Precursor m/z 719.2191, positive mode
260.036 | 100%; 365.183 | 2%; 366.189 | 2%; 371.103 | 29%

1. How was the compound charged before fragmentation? [2M+Na]+
2. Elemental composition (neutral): C17H20N2O4S
3. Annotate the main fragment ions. 371.103 C17H20N2NaO4S+, 260.036 C11H11NNaO3S+
4. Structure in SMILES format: O=C(O)C1CCCCN1C(=O)CCN1C(=O)CSc2ccccc21
5. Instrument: Bruker timsTOF Pro 2
6. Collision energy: 60 eV
7. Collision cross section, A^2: 254.4
